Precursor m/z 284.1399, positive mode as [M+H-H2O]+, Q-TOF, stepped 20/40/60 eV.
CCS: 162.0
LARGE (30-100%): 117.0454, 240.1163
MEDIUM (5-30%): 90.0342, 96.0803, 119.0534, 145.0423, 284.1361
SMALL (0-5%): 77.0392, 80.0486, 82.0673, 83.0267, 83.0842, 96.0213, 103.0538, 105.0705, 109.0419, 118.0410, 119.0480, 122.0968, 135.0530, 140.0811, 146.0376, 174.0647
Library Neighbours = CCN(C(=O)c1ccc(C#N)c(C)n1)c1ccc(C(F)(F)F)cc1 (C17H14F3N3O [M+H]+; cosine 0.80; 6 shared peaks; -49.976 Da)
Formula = C16H19N3O3
Fragments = 240.1163 C14H14N3O+, 145.0423 C8H5N2O+, 117.0454 C7H5N2+, 96.0803 C6H10N+, 90.0342 C6H4N+, 77.0392 C6H5+
Rdbe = 9
Smiles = Cc1nc(C(=O)N2CCCC(CCC(=O)O)C2)ccc1C#N
